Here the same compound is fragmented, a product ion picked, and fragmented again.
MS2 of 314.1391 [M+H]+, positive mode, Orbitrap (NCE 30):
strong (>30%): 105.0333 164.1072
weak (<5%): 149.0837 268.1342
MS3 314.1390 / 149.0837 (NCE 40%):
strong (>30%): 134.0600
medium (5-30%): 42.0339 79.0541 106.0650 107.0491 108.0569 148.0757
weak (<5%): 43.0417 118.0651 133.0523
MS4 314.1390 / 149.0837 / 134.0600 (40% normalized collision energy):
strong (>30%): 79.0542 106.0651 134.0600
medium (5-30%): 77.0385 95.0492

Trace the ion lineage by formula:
C18H20NO4+, minus C9H9O3 gives C9H11NO+, minus CH3 gives C8H8NO+
formula	C18H19NO4
class	Amino acids, peptides, and analogues
smiles	COc1ccccc1CC(C(=O)O)N(C)C(=O)c1ccccc1
